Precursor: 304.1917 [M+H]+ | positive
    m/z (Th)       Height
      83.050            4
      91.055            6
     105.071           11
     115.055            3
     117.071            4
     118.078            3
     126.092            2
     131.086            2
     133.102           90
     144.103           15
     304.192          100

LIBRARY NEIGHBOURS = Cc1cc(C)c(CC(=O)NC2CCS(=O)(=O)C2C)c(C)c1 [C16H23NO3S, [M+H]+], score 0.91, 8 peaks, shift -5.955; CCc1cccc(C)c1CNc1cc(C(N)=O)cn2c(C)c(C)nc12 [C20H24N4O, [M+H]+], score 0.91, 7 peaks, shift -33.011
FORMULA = C18H25NO3
RDBE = 7
SMILES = Cc1cc(C)c(CC(=O)N2CCOCC23CCOC3)c(C)c1
INSTRUMENT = Bruker timsTOF Pro 2
COLLISION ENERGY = stepped 20/40/60 eV
CCS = 169.6
